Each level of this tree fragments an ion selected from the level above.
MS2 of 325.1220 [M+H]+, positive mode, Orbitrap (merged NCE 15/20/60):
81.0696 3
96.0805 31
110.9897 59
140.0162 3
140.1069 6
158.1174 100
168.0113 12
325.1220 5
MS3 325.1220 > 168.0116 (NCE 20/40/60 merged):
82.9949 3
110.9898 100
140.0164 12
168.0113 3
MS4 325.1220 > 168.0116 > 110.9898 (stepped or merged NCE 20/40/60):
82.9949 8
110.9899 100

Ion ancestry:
C15H21N2O4S+ -(C8H15NO2)-> C7H6NO2S+ -(C2H3NO)-> C5H3OS+
FORMULA: C15H20N2O4S
SMILES: O=C(O)CCC1CCCN(C(=O)CNC(=O)c2cccs2)C1
